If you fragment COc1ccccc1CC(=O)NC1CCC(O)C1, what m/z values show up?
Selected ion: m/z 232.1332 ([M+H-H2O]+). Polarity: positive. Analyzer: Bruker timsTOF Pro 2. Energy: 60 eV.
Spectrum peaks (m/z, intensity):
Low abundance (0-5%) at m/z 84.0799 [C5H10N+],121.0663 [C8H9O+].
Less abundant (5-30%) at m/z 65.0387 [C5H5+],67.0544 [C5H7+].
Abundant (30-100%) at m/z 91.0546 [C7H7+].
Ion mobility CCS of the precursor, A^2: 149.7
